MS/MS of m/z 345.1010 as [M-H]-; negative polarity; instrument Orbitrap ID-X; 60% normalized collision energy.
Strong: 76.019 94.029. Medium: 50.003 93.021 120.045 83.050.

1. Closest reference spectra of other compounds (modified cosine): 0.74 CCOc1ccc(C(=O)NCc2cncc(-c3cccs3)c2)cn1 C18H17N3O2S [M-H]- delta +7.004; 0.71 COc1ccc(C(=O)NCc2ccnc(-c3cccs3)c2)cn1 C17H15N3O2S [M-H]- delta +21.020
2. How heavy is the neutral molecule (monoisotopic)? 346.1084
3. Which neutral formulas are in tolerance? C18H19ClN2O3 (-0.4 ppm), C13H16F2N4O5 (-1.7 ppm), C9H12F6N8 (-1.8 ppm), C13H19ClF4N2O2 (+3.3 ppm), C16H18N4O3S (-4.9 ppm); 41 CHNOPSFCl formulas within 5 ppm
4. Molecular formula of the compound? C18H19ClN2O3
5. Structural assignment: Clc1ccc(CNC(=O)c2ccc(OCC3CCCO3)nc2)cc1
